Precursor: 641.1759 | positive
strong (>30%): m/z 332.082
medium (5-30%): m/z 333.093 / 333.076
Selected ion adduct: [2M+Na]+
Elemental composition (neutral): C17H15N3OS
Instrument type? Bruker timsTOF Pro 2
Collision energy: stepped 20/40 eV
Collision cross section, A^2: 265.1
